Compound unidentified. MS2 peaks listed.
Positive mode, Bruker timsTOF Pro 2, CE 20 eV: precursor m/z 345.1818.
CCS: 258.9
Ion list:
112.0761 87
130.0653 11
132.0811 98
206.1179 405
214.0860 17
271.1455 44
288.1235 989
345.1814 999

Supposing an [M+H]+ ion, M works out to 345.1818 - 1.0073 = 344.1745 Da.
How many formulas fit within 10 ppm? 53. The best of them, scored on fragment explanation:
C19H24N2O4 +2.7 ppm, 100%
C13H25N6O3P +5.7 ppm, 100%
C12H21FN8O3 +7.1 ppm, 100%
Tied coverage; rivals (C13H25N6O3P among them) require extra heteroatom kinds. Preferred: C19H24N2O4, +2.7 ppm, RDBE 9.
Annotated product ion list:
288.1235 C16H18NO4+, loss of C3H7N
271.1455 C16H19N2O2+, loss of C3H6O2
206.1179 C12H16NO2+, loss of C7H9NO2
132.0811 C9H10N+, loss of C10H15NO4
112.0761 C6H10NO+, loss of C13H15NO3
Spectrum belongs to ethyl 1-(1-ethyl-5-oxopyrrolidine-3-carbonyl)-1,2,3,4-tetrahydroquinoline-4-carboxylate (C19H24N2O4); structure given as CCOC(=O)C1CCN(C(=O)C2CC(=O)N(CC)C2)c2ccccc21.
